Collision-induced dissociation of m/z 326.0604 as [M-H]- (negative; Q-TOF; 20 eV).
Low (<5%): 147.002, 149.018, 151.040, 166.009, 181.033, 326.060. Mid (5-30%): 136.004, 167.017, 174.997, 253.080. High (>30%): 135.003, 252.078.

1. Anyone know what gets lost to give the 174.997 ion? C8H9NO2
2. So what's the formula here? C16H13N3O3S
3. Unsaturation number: 12
4. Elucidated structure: c1(OC)ccc(C(=O)NC(=O)CSc2cc(C#N)ccn2)cc1
5. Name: 2-[(4-cyanopyridin-2-yl)sulfanyl]-N-(4-methoxybenzoyl)acetamide
